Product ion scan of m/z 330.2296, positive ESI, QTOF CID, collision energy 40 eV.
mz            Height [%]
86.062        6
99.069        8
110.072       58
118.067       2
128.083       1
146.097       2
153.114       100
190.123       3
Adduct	[M+H]+
Formula	C18H27N5O
Smiles	CCc1nc(CN(C)CC2OCCN(C)C2c2ccccc2)n[nH]1
